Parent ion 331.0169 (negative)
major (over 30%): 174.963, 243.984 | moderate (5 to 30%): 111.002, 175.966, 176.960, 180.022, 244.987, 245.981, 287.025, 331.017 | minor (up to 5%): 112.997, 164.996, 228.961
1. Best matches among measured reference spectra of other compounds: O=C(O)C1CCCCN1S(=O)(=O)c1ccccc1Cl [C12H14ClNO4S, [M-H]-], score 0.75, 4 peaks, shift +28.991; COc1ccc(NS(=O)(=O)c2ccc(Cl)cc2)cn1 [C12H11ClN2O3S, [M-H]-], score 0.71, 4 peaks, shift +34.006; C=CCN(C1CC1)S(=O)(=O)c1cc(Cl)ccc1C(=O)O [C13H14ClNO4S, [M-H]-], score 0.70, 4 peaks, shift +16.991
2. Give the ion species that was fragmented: [M-H]-
3. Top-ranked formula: C12H13ClN2O5S
4. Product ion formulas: 287.025 C11H12ClN2O3S-, 243.984 C9H7ClNO3S-, 174.963 C6H4ClO2S-
5. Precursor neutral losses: CO2 (carbon dioxide) to 287.025
6. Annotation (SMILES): CC1C(=O)N(C)CN1S(=O)(=O)c1ccc(C(=O)O)cc1Cl
7. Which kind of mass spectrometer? Bruker timsTOF Pro 2
8. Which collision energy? 20 eV
9. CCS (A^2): 173.8
